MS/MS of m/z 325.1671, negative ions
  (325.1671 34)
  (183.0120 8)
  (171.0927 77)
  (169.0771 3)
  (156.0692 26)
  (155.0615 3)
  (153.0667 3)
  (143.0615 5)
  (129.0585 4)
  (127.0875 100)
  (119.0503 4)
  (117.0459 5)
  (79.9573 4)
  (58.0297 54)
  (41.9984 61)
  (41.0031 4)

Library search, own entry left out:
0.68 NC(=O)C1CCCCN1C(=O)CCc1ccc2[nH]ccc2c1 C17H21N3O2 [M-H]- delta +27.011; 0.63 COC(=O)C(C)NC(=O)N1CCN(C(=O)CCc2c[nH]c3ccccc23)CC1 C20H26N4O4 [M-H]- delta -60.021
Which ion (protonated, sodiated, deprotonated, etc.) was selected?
[M-H]-
neutral_monoisotopic_mass:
326.1743
What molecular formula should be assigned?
C18H22N4O2
Formula, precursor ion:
C18H21N4O2-
Main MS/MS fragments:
171.0927 C11H11N2-; 156.0692 C10H8N2-; 143.0615 C9H7N2-; 129.0585 C9H7N-; 127.0875 C6H11N2O-; 58.0297 C2H4NO-; 41.9984 CNO-; 41.0031 C2HO-
Q: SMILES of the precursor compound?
CCc1cc(NC(=O)N2CCCC(C(N)=O)C2)c2ccccc2n1
Compound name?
N1-(2-ethylquinolin-4-yl)piperidine-1,3-dicarboxamide
Instrument:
Orbitrap ID-X, MSn scans merged into one pseudo-MS2
CE:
NCE 20/30/40/45/60 merged
